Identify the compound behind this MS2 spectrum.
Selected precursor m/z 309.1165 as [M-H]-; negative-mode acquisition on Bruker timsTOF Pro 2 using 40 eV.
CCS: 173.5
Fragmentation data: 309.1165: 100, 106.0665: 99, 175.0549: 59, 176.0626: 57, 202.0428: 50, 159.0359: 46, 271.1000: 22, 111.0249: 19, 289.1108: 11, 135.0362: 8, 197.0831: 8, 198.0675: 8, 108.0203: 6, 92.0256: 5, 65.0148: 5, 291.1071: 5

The [M-H]- assignment implies a neutral mass of 309.1165 + 1.0073 = 310.1238 Da.
39 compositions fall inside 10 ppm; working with C17H15FN4O (+2.5 ppm; RDBE 12).
My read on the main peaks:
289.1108 C17H13N4O-, loss of hydrogen fluoride (FH)
202.0428 C10H5FN3O-, loss of C7H9N
176.0626 C9H7FN3-, loss of C8H7NO
159.0359 C9H4FN2-, loss of C8H10N2O
106.0665 C7H8N-, loss of C10H6FN3O
Suggested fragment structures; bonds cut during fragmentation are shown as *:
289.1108 *c1cccc(-n2nccc2NC(=O)c2ccc(C)nc2C)c1
202.0428 *C(=O)Nc1ccnn1-c1cccc(F)c1
176.0626 *Nc1ccnn1-c1cccc(F)c1
159.0359 *c1ccnn1-c1cccc(F)c1
Taken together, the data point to N-[1-(3-fluorophenyl)-1H-pyrazol-5-yl]-2,6-dimethylpyridine-3-carboxamide (C17H15FN4O; Cc1ccc(C(=O)Nc2ccnn2-c2cccc(F)c2)c(C)n1).
